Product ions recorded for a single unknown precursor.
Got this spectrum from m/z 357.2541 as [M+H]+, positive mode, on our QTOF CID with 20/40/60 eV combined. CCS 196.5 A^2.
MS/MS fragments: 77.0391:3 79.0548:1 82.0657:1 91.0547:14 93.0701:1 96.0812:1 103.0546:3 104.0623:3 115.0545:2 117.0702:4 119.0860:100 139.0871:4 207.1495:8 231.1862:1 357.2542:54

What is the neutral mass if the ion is [M+H]+? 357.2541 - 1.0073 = 356.2468 Da.
We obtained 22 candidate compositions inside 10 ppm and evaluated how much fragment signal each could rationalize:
C22H32N2O2 +1.2 ppm, 100%
C19H33FN2O3 -2.0 ppm, 93%
C15H29FN8O +5.6 ppm, 99%
C19H36N2O2S -8.2 ppm, 93%
C18H28N8 +8.8 ppm, 92%
Fragment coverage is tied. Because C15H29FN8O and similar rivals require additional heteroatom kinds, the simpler C22H32N2O2 is chosen (+1.2 ppm; RDBE 8).
Top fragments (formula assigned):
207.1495 C12H19N2O+, loss of C10H14O
139.0871 C7H11N2O+, loss of C15H22O
119.0860 C9H11+, loss of C13H22N2O2
117.0702 C9H9+, loss of C13H24N2O2
91.0547 C7H7+, loss of C15H26N2O2; benzyl/tropylium
Bond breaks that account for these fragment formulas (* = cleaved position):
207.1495 *N1CCC2(C1)CN(C(=O)CC1(*)CCC1)C2
139.0871 *C(=O)N1CC2(CCN(*)C2)C1
119.0860 *Cc1cc(C)cc(C)c1
117.0702 *Cc1cc(C)cc(C)c1
The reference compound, C1N(C(=O)CC2(OC)CCC2)CC12CCN(Cc1cc(C)cc(C)c1)C2, has the formula C22H32N2O2.
